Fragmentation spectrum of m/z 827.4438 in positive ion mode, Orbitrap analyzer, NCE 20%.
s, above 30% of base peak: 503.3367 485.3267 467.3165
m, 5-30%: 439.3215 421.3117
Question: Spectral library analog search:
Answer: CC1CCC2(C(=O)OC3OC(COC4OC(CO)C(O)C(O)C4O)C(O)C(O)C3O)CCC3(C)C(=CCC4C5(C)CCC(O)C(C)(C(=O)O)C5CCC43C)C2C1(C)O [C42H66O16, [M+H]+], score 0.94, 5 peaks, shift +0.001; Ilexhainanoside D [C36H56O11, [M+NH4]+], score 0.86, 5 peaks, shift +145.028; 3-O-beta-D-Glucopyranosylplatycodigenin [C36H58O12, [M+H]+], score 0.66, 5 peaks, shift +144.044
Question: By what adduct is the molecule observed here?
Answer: [M+H]+
Question: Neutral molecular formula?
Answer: C42H66O16
Question: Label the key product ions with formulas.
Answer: 503.3367 C30H47O6+, 485.3267 C30H45O5+, 467.3165 C30H43O4+, 439.3215 C29H43O3+, 421.3117 C29H41O2+
Question: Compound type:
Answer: Triterpenoids
Question: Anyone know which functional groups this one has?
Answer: carboxylic acid; ester; alcohol; glycoside
Question: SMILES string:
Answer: C1(O)C(OC(=O)C23CCC(C)(C)C(O)C2C2=CCC4C5(C)CCC(O)C(C)(C(=O)O)C5CCC4(C)C2(C)CC3)OC(COC2OC(CO)C(O)C(O)C2O)C(O)C1O
Question: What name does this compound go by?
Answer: 6-O-Hexopyranosyl-1-O-(3,19,23-trihydroxy-23,28-dioxoolean-12-en-28-yl)hexopyranose
